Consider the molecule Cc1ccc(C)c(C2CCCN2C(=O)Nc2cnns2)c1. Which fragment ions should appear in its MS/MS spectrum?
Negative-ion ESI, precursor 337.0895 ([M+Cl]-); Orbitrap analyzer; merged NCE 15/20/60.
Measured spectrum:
301.1128, 1000 (C15H17N4OS-)
273.1066, 40
70.9830, 351
57.9752, 39
41.9981, 84 (CNO-)
